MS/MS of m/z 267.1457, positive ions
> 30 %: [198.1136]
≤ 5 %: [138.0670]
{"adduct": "[M+H]+", "candidate_formulas": "C12H18N4O3 (+2.0 ppm), C10H23N2O4P (-4.2 ppm), C10H15FN8 (-7.3 ppm); 11 CHNOPSFCl formulas within 10 ppm", "formula": "C12H18N4O3", "smiles": "C1CCN(C(=O)CCCn2cncn2)C(C(=O)O)C1", "name": "(2R)-1-[4-(1H-1,2,4-triazol-1-yl)butanoyl]piperidine-2-carboxylic acid", "instrument": "Bruker timsTOF Pro 2", "collision_energy": "20 eV", "ccs": "156.8"}
